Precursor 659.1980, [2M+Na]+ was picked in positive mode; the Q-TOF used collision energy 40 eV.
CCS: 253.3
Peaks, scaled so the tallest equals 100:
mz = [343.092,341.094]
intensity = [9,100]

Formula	C16H18N2O3S
